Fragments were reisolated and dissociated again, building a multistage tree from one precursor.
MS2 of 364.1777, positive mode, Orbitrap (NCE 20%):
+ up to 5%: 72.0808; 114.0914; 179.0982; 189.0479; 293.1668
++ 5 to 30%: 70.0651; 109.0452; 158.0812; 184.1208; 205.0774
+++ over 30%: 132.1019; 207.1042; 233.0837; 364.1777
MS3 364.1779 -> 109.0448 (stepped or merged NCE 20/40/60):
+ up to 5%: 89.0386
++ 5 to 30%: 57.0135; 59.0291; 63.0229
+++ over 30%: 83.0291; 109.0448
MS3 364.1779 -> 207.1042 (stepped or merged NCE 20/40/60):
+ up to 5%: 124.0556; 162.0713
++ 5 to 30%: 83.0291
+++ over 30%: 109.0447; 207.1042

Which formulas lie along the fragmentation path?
C17H23FN5O3+ -(C10H17N5O3)-> C7H6F+
C17H23FN5O3+ -(C7H11NO3)-> C10H12FN4+
Question: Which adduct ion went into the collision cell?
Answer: [M+H]+
Question: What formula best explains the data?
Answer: C17H22FN5O3
Question: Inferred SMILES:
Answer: c1c(F)cccc1Cn1nnc(NC(=O)N2CC(C)OC(CO)C2)c1C
